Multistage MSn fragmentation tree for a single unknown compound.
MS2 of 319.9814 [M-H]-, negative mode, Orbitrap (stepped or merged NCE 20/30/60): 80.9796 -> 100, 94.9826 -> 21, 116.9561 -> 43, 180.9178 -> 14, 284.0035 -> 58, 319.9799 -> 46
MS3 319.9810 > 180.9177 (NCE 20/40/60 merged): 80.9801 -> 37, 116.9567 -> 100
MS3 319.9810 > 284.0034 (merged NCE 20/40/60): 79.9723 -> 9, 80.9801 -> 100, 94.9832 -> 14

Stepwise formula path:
C11H11ClNO4S2- -(C7H9NO2)-> C4H2ClO2S2-
FORMULA: C11H12ClNO4S2
SMILES: COC(CNS(=O)(=O)c1ccc(Cl)s1)c1ccco1
